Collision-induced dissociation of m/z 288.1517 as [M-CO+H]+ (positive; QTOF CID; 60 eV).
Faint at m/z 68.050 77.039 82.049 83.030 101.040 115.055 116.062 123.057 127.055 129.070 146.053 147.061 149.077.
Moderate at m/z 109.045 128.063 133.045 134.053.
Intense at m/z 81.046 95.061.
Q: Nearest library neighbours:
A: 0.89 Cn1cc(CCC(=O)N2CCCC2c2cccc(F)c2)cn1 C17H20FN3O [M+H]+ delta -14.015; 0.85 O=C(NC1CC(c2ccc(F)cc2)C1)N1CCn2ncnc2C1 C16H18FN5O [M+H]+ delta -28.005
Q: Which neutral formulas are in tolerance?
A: C10H18FN9S (+1.1 ppm), C9H25N5O3S2 (-1.7 ppm), C17H21N3OS (-3.8 ppm), C11H20F3N3O4 (-4.0 ppm); 36 CHNOPSFCl formulas within 10 ppm
Q: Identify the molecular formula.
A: C17H21N3OS
Q: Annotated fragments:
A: 95.061 C5H7N2+, 81.046 C4H5N2+, 68.050 C4H6N+
Q: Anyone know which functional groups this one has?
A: amide; thioether; benzene ring; pyrrolidine; pyrazole
Q: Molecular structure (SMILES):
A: CSc1ccccc1C(=O)N1CCCC1c1c(C)n[nH]c1C
Q: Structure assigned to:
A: 3,5-dimethyl-4-{1-[2-(methylsulfanyl)benzoyl]pyrrolidin-2-yl}-1H-pyrazole
